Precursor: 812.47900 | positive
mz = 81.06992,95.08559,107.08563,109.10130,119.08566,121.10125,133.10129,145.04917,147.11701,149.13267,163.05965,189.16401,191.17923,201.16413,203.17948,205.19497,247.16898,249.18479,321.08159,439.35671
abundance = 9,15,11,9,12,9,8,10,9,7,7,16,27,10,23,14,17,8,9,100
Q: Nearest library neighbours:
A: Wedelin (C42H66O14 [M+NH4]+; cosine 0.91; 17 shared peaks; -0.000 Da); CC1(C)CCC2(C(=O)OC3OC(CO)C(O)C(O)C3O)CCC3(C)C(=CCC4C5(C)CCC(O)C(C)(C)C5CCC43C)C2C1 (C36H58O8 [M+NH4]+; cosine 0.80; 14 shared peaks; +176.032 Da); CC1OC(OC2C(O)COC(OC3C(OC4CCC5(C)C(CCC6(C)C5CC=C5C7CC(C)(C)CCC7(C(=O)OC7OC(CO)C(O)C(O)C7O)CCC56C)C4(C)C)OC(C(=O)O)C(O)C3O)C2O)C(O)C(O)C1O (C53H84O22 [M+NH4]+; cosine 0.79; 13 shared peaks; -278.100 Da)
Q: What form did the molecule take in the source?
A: [M+NH4]+
Q: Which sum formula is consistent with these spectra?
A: C42H66O14
Q: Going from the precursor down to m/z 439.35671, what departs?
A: C12H23NO12
Q: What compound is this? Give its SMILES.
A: CC1(C)CCC2(C(=O)O)CCC3(C)C(=CCC4C5(C)CCC(OC6OC(C(=O)O)C(O)C(O)C6OC6OC(CO)C(O)C(O)C6O)C(C)(C)C5CCC43C)C2C1
Q: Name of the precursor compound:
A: Zingibroside R1
Q: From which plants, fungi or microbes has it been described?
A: Hedera taurica, Panax japonicus
Q: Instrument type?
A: Orbitrap ID-X, MSn scans merged into one pseudo-MS2
Q: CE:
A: merged NCE 15/20/40/60
